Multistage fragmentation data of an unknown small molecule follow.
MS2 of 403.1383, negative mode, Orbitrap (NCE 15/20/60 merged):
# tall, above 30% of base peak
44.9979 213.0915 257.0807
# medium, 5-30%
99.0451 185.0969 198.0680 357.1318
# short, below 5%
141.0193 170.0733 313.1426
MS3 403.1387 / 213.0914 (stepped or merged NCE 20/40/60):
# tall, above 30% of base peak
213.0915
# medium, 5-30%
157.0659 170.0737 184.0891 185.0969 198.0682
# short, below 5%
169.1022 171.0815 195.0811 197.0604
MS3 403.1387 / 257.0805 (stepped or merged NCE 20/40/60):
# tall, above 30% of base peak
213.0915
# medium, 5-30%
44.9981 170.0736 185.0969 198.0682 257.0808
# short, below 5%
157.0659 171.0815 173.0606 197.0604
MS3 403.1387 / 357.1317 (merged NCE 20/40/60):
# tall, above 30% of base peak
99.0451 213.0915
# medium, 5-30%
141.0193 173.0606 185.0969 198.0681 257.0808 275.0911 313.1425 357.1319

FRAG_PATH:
C21H23O8-, minus C7H10O6 gives C14H13O2-
C21H23O8-, minus C6H10O4 gives C15H13O4-
C21H23O8-, minus CH2O2 gives C20H21O6-
- Precursor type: [M+HCOO]-
- Formula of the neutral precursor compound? C20H22O6
- Identified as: Deoxypumilin
- SMILES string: C=C1C(=O)OC2C3C(C)=CC(=O)C3=C(C)C(OC(=O)C(C)=CC)C(O)C12
- In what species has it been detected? Blainvillea acmella
